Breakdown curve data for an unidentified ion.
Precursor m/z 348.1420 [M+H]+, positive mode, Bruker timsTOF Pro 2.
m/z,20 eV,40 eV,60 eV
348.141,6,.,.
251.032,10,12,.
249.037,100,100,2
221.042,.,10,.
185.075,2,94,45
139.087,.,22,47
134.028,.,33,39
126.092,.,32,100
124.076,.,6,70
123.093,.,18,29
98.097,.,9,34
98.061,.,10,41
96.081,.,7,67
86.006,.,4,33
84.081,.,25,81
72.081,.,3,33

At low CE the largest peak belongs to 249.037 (C8H13N2O3S2+); by high CE, 126.092 (C7H12NO+) is largest.
{"fragments": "249.037 C8H13N2O3S2+; 185.075 C8H13N2OS+; 139.087 C7H11N2O+; 134.028 C4H8NO2S+; 126.092 C7H12NO+; 124.076 C7H10NO+; 123.093 C7H11N2+; 98.097 C6H12N+", "formula": "C14H25N3O3S2", "smiles": "C1CCN(C(=O)C2CSCN2S(=O)(=O)N2CCCCC2C)C1"}
